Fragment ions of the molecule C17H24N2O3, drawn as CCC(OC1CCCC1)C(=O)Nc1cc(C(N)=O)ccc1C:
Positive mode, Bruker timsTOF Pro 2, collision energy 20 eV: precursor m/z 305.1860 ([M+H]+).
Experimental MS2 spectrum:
intense, above 30% of base peak: 220.097; 237.123
moderate, 5-30%: 151.086; 176.108
faint, below 5%: 177.063; 194.120; 202.089
CCS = 181.3
